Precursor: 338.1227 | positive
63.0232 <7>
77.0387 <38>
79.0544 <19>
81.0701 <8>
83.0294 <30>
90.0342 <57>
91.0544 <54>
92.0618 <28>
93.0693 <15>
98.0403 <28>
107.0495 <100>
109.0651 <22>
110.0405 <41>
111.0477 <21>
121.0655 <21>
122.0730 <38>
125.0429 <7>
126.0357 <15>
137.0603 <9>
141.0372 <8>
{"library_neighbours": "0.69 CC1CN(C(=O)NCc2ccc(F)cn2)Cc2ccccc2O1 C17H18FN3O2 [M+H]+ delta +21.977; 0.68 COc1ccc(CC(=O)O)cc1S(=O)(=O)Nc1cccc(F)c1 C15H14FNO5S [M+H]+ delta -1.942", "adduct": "[M+H]+", "neutral_mass": "337.1148", "formula": "C17H20FNO3S", "precursor_ion": "C17H21FNO3S+", "diagnostic_ions": "77.0387 = phenyl", "groups": "aniline nitrogen; sulfonamide; benzene ring; aryl fluoride", "smiles": "CCCOc1cc(C)c(C)cc1S(=O)(=O)Nc1ccccc1F", "instrument": "Bruker timsTOF Pro 2", "collision_energy": "60 eV", "ccs": "175.9"}
